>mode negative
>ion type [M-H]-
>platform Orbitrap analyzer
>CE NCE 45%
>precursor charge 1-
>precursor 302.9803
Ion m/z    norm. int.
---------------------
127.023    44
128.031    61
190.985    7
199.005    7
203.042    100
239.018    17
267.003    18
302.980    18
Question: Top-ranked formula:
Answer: C11H7ClF2N2O2S
Question: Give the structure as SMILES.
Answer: O=S(=O)(Nc1ccc(F)c(F)c1)c1cccnc1Cl
